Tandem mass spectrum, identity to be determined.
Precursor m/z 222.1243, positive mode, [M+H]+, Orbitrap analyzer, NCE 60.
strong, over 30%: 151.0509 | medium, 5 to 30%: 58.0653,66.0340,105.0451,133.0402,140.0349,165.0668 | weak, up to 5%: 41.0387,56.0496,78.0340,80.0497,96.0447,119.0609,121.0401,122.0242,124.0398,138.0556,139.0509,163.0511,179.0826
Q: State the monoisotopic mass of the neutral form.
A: 221.1164
Q: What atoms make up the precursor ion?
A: C11H16N3O2+
Q: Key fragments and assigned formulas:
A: 165.0668 C8H9N2O2+; 151.0509 C7H7N2O2+; 133.0402 C7H5N2O+; 66.0340 C4H4N+; 58.0653 C3H8N+
Q: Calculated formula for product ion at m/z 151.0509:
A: C7H7N2O2+
Q: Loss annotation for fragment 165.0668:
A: C3H7N
Q: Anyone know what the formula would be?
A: C11H15N3O2
Q: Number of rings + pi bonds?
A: 6
Q: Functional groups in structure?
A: carboxylic acid; secondary amine; aniline nitrogen; pyridine
Q: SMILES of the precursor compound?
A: O=C(O)c1ccnc(N2CCCNCC2)c1
